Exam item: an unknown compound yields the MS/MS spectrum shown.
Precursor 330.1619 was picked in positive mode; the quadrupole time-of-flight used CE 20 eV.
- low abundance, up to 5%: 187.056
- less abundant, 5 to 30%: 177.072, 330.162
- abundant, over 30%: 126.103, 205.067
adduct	[M+H]+
formula	C18H20FN3O2
smiles	Cc1c(NC(=O)C2CC23CCOc2ccc(F)cc23)n[nH]c1CC
